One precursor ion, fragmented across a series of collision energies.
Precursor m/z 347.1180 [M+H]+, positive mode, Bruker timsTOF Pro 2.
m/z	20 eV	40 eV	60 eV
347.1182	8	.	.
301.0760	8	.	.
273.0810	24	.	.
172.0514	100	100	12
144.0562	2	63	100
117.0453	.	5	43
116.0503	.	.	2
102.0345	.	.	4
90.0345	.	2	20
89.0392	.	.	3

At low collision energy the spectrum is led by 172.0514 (C9H6N3O+); at high energy, 144.0562 (C8H6N3+) takes over.
- Formula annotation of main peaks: 273.0810 C13H13N4OS+, 172.0514 C9H6N3O+, 144.0562 C8H6N3+, 90.0345 C6H4N+
- Predicted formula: C16H18N4O3S
- Canonical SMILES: CCOC(=O)C1CSCCN1C(=O)c1cccc(-c2ncn[nH]2)c1
